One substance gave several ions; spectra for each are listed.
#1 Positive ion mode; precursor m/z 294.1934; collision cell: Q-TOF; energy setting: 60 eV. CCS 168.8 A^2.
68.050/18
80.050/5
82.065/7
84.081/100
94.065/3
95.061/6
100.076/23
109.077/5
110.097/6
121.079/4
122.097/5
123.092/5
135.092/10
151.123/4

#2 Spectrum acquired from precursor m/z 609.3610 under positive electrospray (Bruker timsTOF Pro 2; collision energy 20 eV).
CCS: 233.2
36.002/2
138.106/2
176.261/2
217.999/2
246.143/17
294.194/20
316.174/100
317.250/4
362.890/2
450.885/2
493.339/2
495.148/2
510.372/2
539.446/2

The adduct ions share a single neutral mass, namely 293.1861 from 294.1934 as [M+H]+, 293.1859 from 609.3610 as [2M+Na]+.
formula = C14H23N5O2
fragments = from the [2M+Na]+ precursor, 316.174 C14H23N5NaO2+
smiles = Cn1cc(CN2CCCCC2C(=O)N2CCOCC2)nn1
name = 4-{1-[(1-methyl-1H-1,2,3-triazol-4-yl)methyl]piperidine-2-carbonyl}morpholine
